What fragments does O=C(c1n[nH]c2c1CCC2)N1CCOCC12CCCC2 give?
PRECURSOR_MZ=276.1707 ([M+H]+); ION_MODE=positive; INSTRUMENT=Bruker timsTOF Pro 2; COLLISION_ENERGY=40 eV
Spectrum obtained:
81.0700|2, 106.0404|3, 134.0716|59, 135.0556|100, 178.0984|34
CCS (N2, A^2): 163.9
